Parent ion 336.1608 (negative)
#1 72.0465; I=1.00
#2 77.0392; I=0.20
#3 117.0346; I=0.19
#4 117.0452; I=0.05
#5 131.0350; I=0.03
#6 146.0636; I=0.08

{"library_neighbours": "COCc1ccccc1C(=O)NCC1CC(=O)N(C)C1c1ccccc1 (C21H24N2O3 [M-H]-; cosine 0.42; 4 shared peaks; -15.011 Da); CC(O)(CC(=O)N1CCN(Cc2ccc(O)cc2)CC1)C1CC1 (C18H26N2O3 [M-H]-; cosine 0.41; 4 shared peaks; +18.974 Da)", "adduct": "[M-H]-", "formula": "C21H23NO3", "fragments": "117.0346 C8H5O-; 77.0392 C6H5-; 72.0465 C3H6NO-", "groups": "carboxylic acid; amide; benzene ring", "smiles": "CN(Cc1ccc(C(=O)O)cc1)C(=O)CC1CCc2ccccc2C1", "instrument": "Bruker timsTOF Pro 2", "collision_energy": "60 eV", "ccs": "192.5"}
